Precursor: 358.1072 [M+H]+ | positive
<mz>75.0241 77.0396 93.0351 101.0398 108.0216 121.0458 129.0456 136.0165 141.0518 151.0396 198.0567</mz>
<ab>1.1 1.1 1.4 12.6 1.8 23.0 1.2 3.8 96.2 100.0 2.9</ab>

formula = C17H15F4NO3
fragments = 151.0396 C8H7O3+
name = 2-(difluoromethoxy)-N-[1-(2,4-difluorophenyl)ethyl]-3-methoxybenzamide
smiles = COc1cccc(C(=O)NC(C)c2ccc(F)cc2F)c1OC(F)F
instrument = Bruker timsTOF Pro 2
collision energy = 40 eV
ccs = 175.4
